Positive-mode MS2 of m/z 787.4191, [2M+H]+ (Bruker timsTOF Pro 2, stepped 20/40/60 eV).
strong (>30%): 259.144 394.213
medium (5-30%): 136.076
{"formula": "C23H27N3O3", "fragments": "394.213 C23H28N3O3+; 259.144 C15H19N2O2+; 136.076 C8H10NO+", "groups": "amide; lactam; methoxy; aniline nitrogen; benzene ring", "smiles": "C1CCN(C(=O)C2CC(=O)N(c3ccccc3OC)C2)CCN1c1ccccc1"}
